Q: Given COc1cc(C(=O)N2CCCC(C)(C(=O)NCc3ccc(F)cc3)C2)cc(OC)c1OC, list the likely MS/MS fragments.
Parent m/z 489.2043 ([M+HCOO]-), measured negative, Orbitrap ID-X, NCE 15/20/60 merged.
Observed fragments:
44.9977(789)
153.0558(110) C8H9O3-
208.0619(190) C10H10NO4-
222.0781(79)
261.1015(141)
276.1243(212) C15H18NO4-
292.1570(109)
443.1984(999) C24H28FN2O5-
